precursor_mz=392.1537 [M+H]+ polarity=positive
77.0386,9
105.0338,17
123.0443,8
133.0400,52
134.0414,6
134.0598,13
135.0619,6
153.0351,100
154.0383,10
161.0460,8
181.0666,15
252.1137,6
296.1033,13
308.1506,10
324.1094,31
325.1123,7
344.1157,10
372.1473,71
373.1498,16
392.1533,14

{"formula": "C18H19F2N5O3", "fragments": "372.1473 C18H19FN5O3+, 324.1094 C16H14N5O3+, 153.0351 C8H6FO2+", "neutral_losses": "FH (hydrogen fluoride) to 372.1473", "smiles": "CCOc1cc(CN(C)C(=O)c2cnc3c(c2)nnn3C)ccc1OC(F)F", "instrument": "Bruker timsTOF Pro 2", "collision_energy": "stepped 20/40/60 eV", "ccs": "179.5"}
